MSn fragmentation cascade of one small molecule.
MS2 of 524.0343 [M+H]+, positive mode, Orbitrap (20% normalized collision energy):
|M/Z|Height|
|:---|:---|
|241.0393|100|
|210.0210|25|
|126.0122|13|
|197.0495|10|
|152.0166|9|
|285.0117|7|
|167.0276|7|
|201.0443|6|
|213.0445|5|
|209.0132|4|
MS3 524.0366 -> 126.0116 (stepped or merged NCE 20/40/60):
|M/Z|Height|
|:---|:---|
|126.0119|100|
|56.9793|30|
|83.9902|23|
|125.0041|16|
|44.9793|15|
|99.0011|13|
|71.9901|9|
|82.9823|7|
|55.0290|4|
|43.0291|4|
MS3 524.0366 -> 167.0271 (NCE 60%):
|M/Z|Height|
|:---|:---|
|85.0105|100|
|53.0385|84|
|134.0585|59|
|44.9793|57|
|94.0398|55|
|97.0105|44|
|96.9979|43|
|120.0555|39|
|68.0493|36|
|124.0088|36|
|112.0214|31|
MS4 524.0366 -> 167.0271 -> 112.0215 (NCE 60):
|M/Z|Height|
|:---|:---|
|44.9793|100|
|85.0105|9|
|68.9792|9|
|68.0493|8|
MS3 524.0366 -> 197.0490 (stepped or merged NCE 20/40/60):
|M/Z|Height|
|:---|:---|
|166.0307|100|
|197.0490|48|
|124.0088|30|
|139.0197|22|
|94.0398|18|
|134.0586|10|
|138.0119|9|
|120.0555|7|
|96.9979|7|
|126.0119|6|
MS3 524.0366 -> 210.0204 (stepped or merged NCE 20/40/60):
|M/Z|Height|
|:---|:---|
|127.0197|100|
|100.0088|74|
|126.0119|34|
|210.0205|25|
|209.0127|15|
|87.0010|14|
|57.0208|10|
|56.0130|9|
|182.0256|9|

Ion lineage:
C19H18N5O7S3+ -(C15H14N2O7S2)-> C4H4N3S+
C19H18N5O7S3+ -(C12H11N3O6S2)-> C7H7N2OS+ -(C2HNO)-> C5H6NS+
C19H18N5O7S3+ -(C12H9NO6S2)-> C7H9N4OS+
C19H18N5O7S3+ -(C12H12NO5S2)-> C7H6N4O2S+
1. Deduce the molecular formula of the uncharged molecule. C19H17N5O7S3
2. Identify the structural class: Beta lactams
3. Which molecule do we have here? Ceftiofur
4. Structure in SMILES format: CON=C(C(=O)NC1C(=O)N2C(C(=O)O)=C(CSC(=O)c3ccco3)CSC12)c1csc(N)n1
